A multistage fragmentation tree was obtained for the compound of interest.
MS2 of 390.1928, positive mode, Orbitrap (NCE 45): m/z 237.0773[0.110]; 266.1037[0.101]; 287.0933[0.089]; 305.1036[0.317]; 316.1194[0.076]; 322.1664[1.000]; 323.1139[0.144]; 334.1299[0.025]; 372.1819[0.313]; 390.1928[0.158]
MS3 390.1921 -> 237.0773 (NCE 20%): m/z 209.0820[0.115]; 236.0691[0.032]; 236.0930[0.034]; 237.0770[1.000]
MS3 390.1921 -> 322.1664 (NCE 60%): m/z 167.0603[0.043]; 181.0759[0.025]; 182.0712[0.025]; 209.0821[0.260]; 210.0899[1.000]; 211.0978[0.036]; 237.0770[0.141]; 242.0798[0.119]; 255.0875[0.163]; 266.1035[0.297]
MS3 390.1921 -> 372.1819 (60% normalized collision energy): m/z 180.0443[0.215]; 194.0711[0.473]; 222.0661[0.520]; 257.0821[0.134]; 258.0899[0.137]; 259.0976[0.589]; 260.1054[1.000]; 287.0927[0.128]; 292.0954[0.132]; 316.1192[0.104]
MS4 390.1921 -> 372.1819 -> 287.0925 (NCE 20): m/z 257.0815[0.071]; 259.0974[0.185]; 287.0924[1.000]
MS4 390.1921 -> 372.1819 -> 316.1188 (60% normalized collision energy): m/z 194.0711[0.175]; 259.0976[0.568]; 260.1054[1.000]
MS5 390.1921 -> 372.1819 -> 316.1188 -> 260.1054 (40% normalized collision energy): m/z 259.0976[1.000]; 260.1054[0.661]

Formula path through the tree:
C22H24N5O2+ -(C9H15NO)-> C13H9N4O+
C22H24N5O2+ -(C4H4O)-> C18H20N5O+
C22H24N5O2+ -(H2O)-> C22H22N5O+ -(C5H11N)-> C17H11N4O+
C22H24N5O2+ -(H2O)-> C22H22N5O+ -(C4H8)-> C18H14N5O+ -(C2H2NO)-> C16H12N4+
Adduct	[M+H]+
Formula	C22H23N5O2
Class	Organoheterocyclic compounds > Pyridines and derivatives > Phenylpyridines
Smiles	O=C(c1ccc(-c2cccc3nc(NC(=O)C4CC4)nn23)cc1)N1CC(C)(C)C1
Name	Solcitinib
